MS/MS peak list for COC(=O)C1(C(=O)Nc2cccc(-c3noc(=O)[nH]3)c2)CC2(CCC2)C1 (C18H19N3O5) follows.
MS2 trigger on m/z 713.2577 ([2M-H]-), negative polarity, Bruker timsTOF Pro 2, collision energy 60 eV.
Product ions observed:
ms2:
  146.073: 29
  153.092: 105
  158.035: 25
  202.026: 891
  313.119: 143
  324.098: 37
  356.126: 1000
CCS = 276.1
